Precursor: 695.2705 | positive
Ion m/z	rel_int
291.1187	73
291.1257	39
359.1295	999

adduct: [2M+Na]+
formula: C16H18F2N4O2
fragments: 291.1257 C14H16FN4O2+
smiles: Cn1cc(-c2ncccc2C(=O)N2CCC(COC(F)F)C2)cn1
instrument: Bruker timsTOF Pro 2
collision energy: stepped 20/40/60 eV
ccs: 256.1
